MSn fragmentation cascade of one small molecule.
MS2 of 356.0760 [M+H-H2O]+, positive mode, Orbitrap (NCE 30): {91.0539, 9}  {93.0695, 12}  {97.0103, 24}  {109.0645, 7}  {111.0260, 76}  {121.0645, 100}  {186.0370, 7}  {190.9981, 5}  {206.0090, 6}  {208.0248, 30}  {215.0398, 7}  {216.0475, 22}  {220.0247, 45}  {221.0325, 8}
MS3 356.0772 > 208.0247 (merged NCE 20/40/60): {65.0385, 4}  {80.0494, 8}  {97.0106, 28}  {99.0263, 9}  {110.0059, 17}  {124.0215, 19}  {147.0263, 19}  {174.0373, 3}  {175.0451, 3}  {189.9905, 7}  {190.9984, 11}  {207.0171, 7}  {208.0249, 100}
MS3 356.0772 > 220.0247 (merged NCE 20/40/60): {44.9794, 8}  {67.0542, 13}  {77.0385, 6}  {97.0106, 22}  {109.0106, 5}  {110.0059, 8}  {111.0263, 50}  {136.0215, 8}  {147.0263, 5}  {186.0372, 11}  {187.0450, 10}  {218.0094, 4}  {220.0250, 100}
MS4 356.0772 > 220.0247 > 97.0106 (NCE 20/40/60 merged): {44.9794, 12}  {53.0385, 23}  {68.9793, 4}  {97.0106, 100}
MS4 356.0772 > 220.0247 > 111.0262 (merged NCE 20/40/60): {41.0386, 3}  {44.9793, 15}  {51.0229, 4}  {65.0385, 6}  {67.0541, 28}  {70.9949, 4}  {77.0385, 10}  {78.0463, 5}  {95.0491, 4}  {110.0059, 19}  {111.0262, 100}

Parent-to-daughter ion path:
C19H18NO2S2+ -(C9H8O2)-> C10H10NS2+
C19H18NO2S2+ -(C8H8O2)-> C11H10NS2+ -(C6H5NS)-> C5H5S+
C19H18NO2S2+ -(C8H8O2)-> C11H10NS2+ -(C5H3NS)-> C6H7S+
{"formula": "C19H19NO3S2", "smiles": "Cc1ccccc1OCC(=O)NCC(O)(c1cccs1)c1cccs1"}
